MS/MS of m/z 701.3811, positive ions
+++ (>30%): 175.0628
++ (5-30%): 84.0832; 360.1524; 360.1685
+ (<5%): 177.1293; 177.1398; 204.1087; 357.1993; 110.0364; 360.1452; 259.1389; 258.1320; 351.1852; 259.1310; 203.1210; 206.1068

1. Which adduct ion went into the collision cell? [2M+H]+
2. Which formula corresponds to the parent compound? C19H22N6O
3. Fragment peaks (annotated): 177.1398 C11H17N2+, 175.0628 C8H7N4O+
4. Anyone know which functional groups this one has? amide, aniline nitrogen, benzene ring, piperidine, pyrazole
5. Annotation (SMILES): n1(C)cc(-c2n[nH]cc2C(=O)N2CCCC(Nc3ccccc3)C2)cn1
6. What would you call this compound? 1-{1'-methyl-1H,1'H-[3,4'-bipyrazole]-4-carbonyl}-N-phenylpiperidin-3-amine
7. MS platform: Bruker timsTOF Pro 2
8. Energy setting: 60 eV
9. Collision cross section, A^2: 253.8
